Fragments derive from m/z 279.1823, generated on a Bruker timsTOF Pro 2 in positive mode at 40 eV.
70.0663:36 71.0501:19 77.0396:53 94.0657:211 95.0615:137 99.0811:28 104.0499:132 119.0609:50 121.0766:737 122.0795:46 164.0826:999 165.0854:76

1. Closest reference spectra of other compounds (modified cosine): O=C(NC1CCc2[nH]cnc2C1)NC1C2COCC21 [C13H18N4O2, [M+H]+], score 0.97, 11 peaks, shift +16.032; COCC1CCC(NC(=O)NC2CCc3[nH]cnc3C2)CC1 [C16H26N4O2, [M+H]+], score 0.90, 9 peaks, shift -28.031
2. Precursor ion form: [M+H]+
3. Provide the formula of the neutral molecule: C14H22N4O2
4. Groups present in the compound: urea, imidazole
5. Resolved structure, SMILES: CCOC1CC(NC(=O)NC2CCc3[nH]cnc3C2)C1
